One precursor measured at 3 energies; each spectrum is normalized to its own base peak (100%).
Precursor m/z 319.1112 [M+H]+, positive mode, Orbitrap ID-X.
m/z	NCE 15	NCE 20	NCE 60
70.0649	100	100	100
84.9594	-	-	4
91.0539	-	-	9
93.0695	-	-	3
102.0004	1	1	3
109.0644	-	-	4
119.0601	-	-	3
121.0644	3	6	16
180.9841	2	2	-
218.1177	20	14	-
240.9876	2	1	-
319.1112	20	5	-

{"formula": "C16H18N2O3S", "smiles": "COc1ccccc1CC(=O)N1CCC(Oc2nccs2)C1"}
